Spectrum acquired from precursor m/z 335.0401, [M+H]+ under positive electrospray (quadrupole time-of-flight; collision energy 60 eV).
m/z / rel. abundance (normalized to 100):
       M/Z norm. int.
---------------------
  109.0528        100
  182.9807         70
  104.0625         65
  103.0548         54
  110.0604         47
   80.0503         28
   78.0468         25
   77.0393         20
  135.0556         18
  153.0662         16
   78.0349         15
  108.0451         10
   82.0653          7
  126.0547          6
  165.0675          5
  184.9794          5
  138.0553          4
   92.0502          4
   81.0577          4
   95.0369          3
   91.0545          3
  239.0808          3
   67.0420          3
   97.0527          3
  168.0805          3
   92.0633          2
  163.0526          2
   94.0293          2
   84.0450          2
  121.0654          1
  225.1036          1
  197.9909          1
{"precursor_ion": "C15H16BrN2O2+", "fragments": "182.9807 C8H8Br+; 135.0556 C7H7N2O+; 110.0604 C6H8NO+; 109.0528 C6H7NO+; 104.0625 C8H8+; 103.0548 C8H7+; 80.0503 C5H6N+; 77.0393 C6H5+", "formula": "C15H15BrN2O2", "rdbe": "9", "smiles": "Cc1cccc(CNC(=O)c2ccn(C)c(=O)c2)c1Br"}
